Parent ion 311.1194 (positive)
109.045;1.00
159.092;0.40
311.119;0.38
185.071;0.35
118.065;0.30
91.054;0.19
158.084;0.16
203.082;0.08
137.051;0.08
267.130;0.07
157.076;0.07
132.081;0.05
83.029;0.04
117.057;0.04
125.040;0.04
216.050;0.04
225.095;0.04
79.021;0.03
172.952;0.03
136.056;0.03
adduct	[M+H]+
candidate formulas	C18H15FN2O2 (+1.2 ppm), C10H16F6N2O2 (+1.7 ppm), C8H13F3N8O2 (+2.5 ppm), C15H19ClF4 (+3.2 ppm), C16H20FO3P (-4.1 ppm); 25 CHNOPSFCl formulas within 5 ppm
formula	C18H15FN2O2
fragments	267.130 C17H16FN2+; 203.082 C11H11N2O2+; 185.071 C11H9N2O+; 159.092 C10H11N2+; 158.084 C10H10N2+; 157.076 C10H9N2+; 109.045 C7H6F+; 91.054 C7H7+
smiles	Cc1c(F)cccc1OC(=O)c1cnn(-c2ccccc2)c1C
instrument	Orbitrap ID-X
collision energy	NCE 45
